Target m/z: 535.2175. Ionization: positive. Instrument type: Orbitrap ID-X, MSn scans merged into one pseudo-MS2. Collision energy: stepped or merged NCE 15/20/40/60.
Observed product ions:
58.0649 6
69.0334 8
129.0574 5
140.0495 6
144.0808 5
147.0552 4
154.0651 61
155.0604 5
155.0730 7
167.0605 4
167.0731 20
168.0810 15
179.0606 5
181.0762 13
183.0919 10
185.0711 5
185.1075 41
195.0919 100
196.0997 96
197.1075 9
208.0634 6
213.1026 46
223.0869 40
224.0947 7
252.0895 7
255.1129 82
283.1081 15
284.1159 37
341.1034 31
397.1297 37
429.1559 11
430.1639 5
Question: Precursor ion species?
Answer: [M+H]+
Question: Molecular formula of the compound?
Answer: C28H30N4O7
Question: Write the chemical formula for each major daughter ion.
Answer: 255.1129 C15H15N2O2+, 223.0869 C14H11N2O+, 213.1026 C13H13N2O+, 185.1075 C12H13N2+, 154.0651 C11H8N+
Question: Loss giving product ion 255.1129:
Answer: C13H16N2O5
Question: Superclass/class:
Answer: Carboxylic acids and derivatives / Amino acids, peptides, and analogues
Question: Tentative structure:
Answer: COC(=O)C(CC1(OC(=O)C(C)C)c2ccccc2N2C(=O)C(C)(C)N(O)C21)n1cnc2ccccc2c1=O
